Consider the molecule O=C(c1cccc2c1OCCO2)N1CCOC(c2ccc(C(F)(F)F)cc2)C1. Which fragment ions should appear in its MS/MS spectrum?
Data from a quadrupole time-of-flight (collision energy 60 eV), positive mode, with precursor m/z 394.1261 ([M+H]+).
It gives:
# high, over 30%
107.013 [C6H3O2+], 163.040
# mid, 5 to 30%
77.039, 79.055, 107.050, 121.029, 135.045, 137.024
# low, up to 5%
93.034, 165.071 [C10H10FO+]
